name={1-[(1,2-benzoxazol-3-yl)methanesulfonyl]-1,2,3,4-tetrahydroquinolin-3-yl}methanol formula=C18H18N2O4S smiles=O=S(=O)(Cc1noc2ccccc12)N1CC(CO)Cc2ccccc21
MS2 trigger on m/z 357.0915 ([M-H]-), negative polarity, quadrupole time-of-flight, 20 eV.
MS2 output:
# ProductMz,intensity,assignment
118.028,82,C7H4NO-
130.030,31,C8H4NO-
134.060,11,C8H8NO-
147.032,11,
162.092,82,C10H12NO-
226.055,100,C10H12NO3S-
293.127,10,
CCS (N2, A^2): 195.3
